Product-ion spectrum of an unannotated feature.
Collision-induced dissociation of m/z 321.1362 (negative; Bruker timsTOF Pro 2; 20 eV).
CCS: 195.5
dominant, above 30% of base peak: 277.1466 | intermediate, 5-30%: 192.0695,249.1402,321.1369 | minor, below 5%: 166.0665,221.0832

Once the [M-H]- adduct is accounted for, M = 321.1362 + 1.0073 = 322.1435 Da.
For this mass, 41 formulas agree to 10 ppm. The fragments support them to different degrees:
C11H23F4N2O2P +0.5 ppm, 97%
C9H20FN8O2P +1.2 ppm, 91%
C18H18N4O2 +1.6 ppm, 100%
C10H19F5N4O2 +2.0 ppm, 97%
C10H22N6O4S +3.6 ppm, 100%
Tied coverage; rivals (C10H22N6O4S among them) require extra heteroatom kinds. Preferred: C18H18N4O2, +1.6 ppm, RDBE 12.
Consistent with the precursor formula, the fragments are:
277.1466 C17H17N4-, loss of carbon dioxide (CO2)
221.0832 C13H9N4-, loss of C5H8O2
166.0665 C12H8N-, loss of C6H9N3O2
Annotation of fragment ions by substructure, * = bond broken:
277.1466 *c1cc(C=Cc2cn(C(C)(C)C)nn2)nc2ccccc12
221.0832 *c1cc(C=Cc2cn(*)nn2)nc2ccccc12
Final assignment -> 2-[2-(1-tert-butyl-1H-1,2,3-triazol-4-yl)ethenyl]quinoline-4-carboxylic acid, C18H18N4O2, CC(C)(C)n1cc(C=Cc2cc(C(=O)O)c3ccccc3n2)nn1
